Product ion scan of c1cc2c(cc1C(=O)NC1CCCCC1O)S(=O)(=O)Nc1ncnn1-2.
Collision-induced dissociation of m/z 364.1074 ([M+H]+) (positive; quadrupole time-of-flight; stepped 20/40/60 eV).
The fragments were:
Mass;relative abundance;Ion
98.097;11;C6H12N+
110.006;2;C5H4NS+
130.040;22;
157.051;7;C8H5N4+
249.008;100;C9H5N4O3S+
266.035;5;C9H8N5O3S+
286.106;5;
346.097;13;C15H16N5O3S+
364.108;13;C15H18N5O4S+
Ion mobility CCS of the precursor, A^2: 188.3
